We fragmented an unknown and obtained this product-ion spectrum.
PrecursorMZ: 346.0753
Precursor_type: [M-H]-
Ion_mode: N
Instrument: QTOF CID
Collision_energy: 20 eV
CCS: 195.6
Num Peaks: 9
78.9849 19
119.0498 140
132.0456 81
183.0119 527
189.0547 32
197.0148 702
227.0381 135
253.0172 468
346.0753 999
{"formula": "C17H17NO5S", "smiles": "O=C(CS(=O)(=O)Cc1cccc2c1OCCO2)Nc1ccccc1"}
